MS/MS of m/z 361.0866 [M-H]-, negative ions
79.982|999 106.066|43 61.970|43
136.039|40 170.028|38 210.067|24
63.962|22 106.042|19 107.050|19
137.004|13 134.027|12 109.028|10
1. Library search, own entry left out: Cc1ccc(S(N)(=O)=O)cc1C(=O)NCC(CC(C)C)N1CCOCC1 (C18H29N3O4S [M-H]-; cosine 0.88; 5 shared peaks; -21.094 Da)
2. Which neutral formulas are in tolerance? C17H18N2O5S (+0.6 ppm), C11H19N6O4PS (+3.5 ppm), C21H10N6O (+6.3 ppm); 125 CHNOPSFCl formulas within 10 ppm
3. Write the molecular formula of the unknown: C17H18N2O5S
4. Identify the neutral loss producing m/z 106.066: C10H9NO5S
5. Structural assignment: N(Cc1ccc2c(c1)OCCO2)C(=O)c1cc(S(N)(=O)=O)ccc1C
6. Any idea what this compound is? N-[(2,3-dihydro-1,4-benzodioxin-6-yl)methyl]-2-methyl-5-sulfamoylbenzamide
7. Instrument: Bruker timsTOF Pro 2
8. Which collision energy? 60 eV
9. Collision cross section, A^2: 188.6
